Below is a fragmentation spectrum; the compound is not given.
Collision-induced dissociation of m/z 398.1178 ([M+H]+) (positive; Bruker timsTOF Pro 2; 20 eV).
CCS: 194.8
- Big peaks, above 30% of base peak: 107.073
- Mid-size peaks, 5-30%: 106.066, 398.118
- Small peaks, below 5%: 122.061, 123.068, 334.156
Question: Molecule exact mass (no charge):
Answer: 397.1096
Question: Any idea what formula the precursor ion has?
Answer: C20H20N3O4S+
Question: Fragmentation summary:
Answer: 122.061 C7H8NO+; 107.073 C7H9N+; 106.066 C7H8N+
Question: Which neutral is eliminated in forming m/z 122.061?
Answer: C13H12N2O3S
Question: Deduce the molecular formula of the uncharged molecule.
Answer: C20H19N3O4S
Question: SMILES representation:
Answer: CN(c1ccccc1)S(=O)(=O)c1cccc(NC(=O)c2cc(C3CC3)on2)c1
